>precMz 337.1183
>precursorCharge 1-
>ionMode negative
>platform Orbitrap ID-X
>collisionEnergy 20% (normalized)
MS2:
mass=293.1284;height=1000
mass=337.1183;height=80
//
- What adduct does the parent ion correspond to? [M-H]-
- What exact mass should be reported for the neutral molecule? 338.1267
- What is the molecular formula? C19H18N2O4
- Which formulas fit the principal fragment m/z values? 293.1284 C18H17N2O2-
- Proposed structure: Cc1ccc(NC(=O)c2ccccc2C(=O)O)cc1NC(=O)C1CC1
